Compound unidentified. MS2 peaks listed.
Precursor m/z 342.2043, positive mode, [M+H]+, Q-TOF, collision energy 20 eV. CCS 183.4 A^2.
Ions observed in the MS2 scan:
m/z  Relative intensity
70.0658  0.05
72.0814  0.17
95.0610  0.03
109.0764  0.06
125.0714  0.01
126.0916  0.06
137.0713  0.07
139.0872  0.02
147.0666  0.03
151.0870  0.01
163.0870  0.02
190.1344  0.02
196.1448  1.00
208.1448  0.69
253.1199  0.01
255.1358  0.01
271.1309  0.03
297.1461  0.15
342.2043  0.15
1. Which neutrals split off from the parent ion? C2H7N (dimethylamine or ethylamine) to 297.1461
2. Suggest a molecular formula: C17H23N7O
3. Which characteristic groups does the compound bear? tertiary amine, aniline nitrogen, nitrile, morpholine, pyrazole, pyrimidine
4. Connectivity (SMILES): CCN1CCOC(CNc2nc(C)cc(C#N)n2)C1c1cnn(C)c1
